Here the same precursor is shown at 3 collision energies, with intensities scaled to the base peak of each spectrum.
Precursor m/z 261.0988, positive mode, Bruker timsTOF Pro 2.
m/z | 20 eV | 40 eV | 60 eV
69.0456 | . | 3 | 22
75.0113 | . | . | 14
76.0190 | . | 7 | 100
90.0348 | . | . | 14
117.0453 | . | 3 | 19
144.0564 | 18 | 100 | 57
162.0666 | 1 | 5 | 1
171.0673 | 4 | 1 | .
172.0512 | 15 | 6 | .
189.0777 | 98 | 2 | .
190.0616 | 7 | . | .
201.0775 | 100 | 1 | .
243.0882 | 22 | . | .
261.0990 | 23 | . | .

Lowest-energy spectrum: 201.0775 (C10H9N4O+) on top. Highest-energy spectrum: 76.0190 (C5H2N+) on top.
Question: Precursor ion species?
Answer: [M+H]+
Question: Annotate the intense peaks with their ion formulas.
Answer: 243.0882 C12H11N4O2+, 201.0775 C10H9N4O+, 189.0777 C9H9N4O+, 172.0512 C9H6N3O+, 144.0564 C8H6N3+, 117.0453 C7H5N2+, 90.0348 C6H4N+, 76.0190 C5H2N+
Question: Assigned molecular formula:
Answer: C12H12N4O3
Question: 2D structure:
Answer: O=C(O)CCNC(=O)c1cc(-n2cccn2)ccn1
